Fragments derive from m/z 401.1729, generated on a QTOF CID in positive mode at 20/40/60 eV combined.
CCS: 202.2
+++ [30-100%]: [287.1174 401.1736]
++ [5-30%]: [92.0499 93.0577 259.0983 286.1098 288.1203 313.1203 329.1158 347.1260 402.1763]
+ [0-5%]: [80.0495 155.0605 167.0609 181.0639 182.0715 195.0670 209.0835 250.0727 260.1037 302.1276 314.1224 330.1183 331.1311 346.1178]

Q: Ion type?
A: [M+H]+
Q: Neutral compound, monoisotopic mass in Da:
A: 400.1648
Q: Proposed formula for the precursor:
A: C22H21N6O2+
Q: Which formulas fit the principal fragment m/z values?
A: 329.1158 C18H13N6O+, 313.1203 C18H13N6+, 286.1098 C17H12N5+
Q: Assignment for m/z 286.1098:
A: C17H12N5+
Q: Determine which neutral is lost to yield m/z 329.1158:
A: C4H8O
Q: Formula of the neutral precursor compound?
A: C22H20N6O2
Q: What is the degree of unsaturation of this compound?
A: 16
Q: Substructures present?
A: amide; pyridine; pyrazole
Q: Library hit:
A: N-(cyclopropylmethoxy)-6-(pyridin-3-yl)-1-[(pyridin-3-yl)methyl]-1H-pyrazolo[3,4-b]pyridine-4-carboxamide
Q: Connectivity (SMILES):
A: O=C(NOCC1CC1)c1cc(-c2cccnc2)nc2c1cnn2Cc1cccnc1
